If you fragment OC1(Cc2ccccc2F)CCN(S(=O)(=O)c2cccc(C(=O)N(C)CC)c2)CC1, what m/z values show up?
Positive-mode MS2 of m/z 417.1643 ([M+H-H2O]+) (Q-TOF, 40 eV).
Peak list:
82.065,38 <C5H8N+> | 105.034,63 <C7H5O+> | 105.070,81 <C8H9+> | 109.045,98 <C7H6F+> | 134.097,35 <C9H12N+> | 147.064,157 | 162.092,999 <C10H12NO+> | 168.996,28 <C7H5O3S+> | 175.093,33 <C12H12F+> | 176.087,86 <C11H11FN+> | 190.103,75 <C12H13FN+> | 196.007,22 <C8H6NO3S+> | 226.054,176 <C10H12NO3S+> | 228.068,20 <C10H14NO3S+> | 255.080,411 | 257.080,28
CCS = 191.5
